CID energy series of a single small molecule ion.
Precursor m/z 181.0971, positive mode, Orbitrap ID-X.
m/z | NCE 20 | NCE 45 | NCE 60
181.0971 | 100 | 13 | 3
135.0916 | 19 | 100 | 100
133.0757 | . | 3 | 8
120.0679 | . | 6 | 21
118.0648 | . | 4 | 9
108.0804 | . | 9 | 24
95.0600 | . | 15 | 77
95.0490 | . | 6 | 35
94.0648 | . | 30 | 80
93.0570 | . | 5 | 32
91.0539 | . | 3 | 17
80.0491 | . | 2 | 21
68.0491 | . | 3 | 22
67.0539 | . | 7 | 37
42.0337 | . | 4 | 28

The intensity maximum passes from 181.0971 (C9H13N2O2+) at low energy to 135.0916 (C8H11N2+) at high energy.
- which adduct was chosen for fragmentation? [M+H]+
- Formula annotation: C9H12N2O2
- Canonical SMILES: Cn1ncc2c1CC(C(=O)O)CC2
